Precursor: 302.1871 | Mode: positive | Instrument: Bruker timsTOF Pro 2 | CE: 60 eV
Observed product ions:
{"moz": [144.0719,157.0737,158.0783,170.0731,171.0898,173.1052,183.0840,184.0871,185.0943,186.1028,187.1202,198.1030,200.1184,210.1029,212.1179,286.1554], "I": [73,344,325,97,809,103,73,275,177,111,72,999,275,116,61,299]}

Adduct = [M+H]+
Formula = C17H23N3O2
Smiles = C1(COC)CN(c2ncnc3ccc(C(C)C)cc23)CCO1
Name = 4-[2-(methoxymethyl)morpholin-4-yl]-6-(propan-2-yl)quinazoline
